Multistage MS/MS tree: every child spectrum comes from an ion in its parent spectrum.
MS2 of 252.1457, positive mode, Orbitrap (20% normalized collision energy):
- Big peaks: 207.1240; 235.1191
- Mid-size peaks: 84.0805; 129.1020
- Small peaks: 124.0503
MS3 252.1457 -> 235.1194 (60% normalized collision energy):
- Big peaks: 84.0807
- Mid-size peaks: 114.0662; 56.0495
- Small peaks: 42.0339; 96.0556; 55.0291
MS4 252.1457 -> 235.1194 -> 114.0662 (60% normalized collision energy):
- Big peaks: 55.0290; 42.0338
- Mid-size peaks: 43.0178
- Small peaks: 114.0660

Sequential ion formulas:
C11H18N5O2+ -(H3N)-> C11H15N4O2+
Question: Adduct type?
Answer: [M+H]+
Question: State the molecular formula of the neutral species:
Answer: C11H17N5O2
Question: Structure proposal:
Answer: Cc1nc(CC(=O)N2CCCCC2C(N)=O)n[nH]1
